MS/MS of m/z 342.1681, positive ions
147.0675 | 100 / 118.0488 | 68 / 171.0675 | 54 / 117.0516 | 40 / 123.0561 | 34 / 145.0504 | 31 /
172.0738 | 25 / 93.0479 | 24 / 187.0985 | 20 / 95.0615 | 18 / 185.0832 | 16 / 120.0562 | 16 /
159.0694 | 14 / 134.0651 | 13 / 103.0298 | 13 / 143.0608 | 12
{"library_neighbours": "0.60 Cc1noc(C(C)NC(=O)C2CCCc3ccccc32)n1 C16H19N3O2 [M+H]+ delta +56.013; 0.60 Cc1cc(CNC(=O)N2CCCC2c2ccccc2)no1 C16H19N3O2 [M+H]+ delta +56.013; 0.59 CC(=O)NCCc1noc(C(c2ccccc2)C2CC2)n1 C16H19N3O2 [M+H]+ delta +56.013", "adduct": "[M+H]+", "candidate_formulas": "C13H28NO7P (+1.4 ppm), C16H19N7O2 (+2.3 ppm), C9H24FN9S2 (+8.2 ppm), C24H20FN (+8.3 ppm), C10H24ClN7O4 (+8.8 ppm); 44 CHNOPSFCl formulas within 10 ppm", "formula": "C16H19N7O2", "fragments": "187.0985 C10H11N4+; 185.0832 C10H9N4+; 171.0675 C9H7N4+; 147.0675 C7H7N4+; 145.0504 C7H5N4+; 123.0561 C6H7N2O+; 120.0562 C6H6N3+; 95.0615 C5H7N2+", "smiles": "N1(c2cc(=O)n(C)c(=O)n2C)CCC(Nc2cccc3nncn23)C1", "instrument": "Bruker timsTOF Pro 2", "collision_energy": "60 eV", "ccs": "181.6"}
